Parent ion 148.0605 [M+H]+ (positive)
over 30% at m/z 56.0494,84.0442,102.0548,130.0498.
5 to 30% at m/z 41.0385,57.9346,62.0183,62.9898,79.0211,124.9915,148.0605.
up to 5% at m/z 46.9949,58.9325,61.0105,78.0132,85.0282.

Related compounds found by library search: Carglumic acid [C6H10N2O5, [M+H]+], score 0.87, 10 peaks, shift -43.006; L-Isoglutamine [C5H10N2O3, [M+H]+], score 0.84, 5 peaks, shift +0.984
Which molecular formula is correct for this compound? C5H9NO4
What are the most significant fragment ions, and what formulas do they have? 130.0498 C5H8NO3+, 102.0548 C4H8NO2+, 84.0442 C4H6NO+, 56.0494 C3H6N+, 41.0385 C3H5+
Class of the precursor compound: Organic acids and derivatives > Carboxylic acids and derivatives > Amino acids, peptides, and analogues
Which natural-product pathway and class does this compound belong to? Amino acids and Peptides; Small peptides
What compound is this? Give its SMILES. NC(CCC(=O)O)C(=O)O
Organism(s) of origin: Caenorhabditis elegans, Pisum sativum, Escherichia coli and 22 more
Which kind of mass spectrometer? Orbitrap ID-X
Which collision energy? merged NCE 15/20/60
